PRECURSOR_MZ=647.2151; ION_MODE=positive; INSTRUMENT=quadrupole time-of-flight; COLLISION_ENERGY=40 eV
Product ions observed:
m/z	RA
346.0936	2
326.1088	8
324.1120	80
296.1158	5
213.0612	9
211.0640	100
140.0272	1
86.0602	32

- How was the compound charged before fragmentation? [2M+H]+
- Which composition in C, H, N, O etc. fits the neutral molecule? C15H18ClN3O3
- Structure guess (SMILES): O=C(NC1CCN(c2ccccc2Cl)C1=O)C1COCCN1
